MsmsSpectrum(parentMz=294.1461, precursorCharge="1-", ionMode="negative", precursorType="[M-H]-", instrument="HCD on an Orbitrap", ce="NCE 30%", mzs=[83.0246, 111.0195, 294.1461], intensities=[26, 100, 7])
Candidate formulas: C14H21N3O4 (+0.6 ppm), C12H23F2N3OS (+1.3 ppm), C9H22ClN7O2 (+3.5 ppm), C17H20F3N (-4.8 ppm); 9 CHNOPSFCl formulas within 5 ppm. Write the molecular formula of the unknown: C14H21N3O4. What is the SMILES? COC1CCCC(NC(=O)CCn2cc[nH]c(=O)c2=O)C1.
